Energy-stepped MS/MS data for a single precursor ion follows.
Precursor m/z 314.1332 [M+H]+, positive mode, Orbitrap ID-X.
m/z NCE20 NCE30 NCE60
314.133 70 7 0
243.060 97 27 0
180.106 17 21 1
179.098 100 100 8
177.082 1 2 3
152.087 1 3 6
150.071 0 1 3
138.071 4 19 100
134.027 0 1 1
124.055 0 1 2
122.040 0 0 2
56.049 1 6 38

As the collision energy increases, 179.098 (C10H12FN2+) gives way to 138.071 (C8H9FN+) as the dominant ion.
Annotate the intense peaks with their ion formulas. 243.060 C10H12FN2O2S+; 179.098 C10H12FN2+; 138.071 C8H9FN+; 56.049 C3H6N+. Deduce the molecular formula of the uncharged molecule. C14H20FN3O2S. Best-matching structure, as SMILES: O=S(=O)(N1CCCC1)N1CCN(c2ccccc2F)CC1.
